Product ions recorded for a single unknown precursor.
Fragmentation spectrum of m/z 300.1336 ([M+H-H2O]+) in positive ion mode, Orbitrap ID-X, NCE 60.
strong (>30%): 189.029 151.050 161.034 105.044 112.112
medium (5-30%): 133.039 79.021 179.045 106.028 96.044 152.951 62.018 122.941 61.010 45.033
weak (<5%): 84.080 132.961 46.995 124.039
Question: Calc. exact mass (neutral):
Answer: 317.1376
Question: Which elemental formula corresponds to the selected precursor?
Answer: C16H18N3O3+
Question: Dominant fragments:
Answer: 189.029 C9H5N2O3+, 161.034 C8H5N2O2+, 133.039 C7H5N2O+, 112.112 C7H14N+, 96.044 C5H6NO+, 84.080 C5H10N+, 45.033 C2H5O+
Question: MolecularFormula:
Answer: C16H19N3O4
Question: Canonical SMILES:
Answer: CC(C)(O)C1CCCN1C(=O)c1ccc2[nH]c(=O)c(=O)[nH]c2c1
